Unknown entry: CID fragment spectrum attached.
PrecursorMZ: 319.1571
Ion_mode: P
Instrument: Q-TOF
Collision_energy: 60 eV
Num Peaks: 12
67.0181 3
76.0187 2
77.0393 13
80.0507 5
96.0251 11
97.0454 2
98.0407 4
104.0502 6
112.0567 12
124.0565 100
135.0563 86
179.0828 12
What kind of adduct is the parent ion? [M+H]+
Molecular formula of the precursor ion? C16H20FN4O2+
Annotation, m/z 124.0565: C7H7FN+
From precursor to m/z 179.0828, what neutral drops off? C7H9FN2
Determine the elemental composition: C16H19FN4O2
In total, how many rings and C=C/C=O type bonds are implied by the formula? 9
Q: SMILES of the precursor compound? CC1Cc2c(C(=O)NCCc3ncccc3F)n[nH]c2C(C)O1
